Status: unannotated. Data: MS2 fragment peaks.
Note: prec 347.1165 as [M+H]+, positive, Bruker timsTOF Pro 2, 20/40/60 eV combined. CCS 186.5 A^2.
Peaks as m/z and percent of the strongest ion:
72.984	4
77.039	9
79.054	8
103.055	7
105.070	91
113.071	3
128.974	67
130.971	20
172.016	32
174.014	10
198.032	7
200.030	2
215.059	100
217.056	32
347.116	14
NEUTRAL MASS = 346.1084
PRECURSOR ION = C18H20ClN2O3+
FRAGMENTS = 215.059 C9H12ClN2O2+, 198.032 C9H9ClNO2+, 172.016 C7H7ClNO2+, 128.974 C5H2ClO2+, 105.070 C8H9+, 103.055 C8H7+, 79.054 C6H7+, 77.039 C6H5+
DIAGNOSTIC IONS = 77.039 = phenyl
FORMULA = C18H19ClN2O3
RDBE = 10
GROUPS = amide; benzene ring; piperazine; furan; aryl chloride
SMILES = Cc1ccc(CC(=O)N2CCN(C(=O)c3ccc(Cl)o3)CC2)cc1
NAME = 1-[4-(5-chlorofuran-2-carbonyl)piperazin-1-yl]-2-(4-methylphenyl)ethan-1-one
